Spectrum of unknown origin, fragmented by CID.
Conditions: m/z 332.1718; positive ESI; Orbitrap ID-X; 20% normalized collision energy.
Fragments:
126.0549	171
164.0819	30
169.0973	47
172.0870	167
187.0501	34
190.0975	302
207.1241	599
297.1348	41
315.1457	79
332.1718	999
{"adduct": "[M+H]+", "neutral_mass": "331.1644", "precursor_ion": "C16H22N5O3+", "formula": "C16H21N5O3", "rdbe": "9", "smiles": "NC(=O)c1cccnc1N1CCN(C(=O)C2CCNC(=O)C2)CC1"}
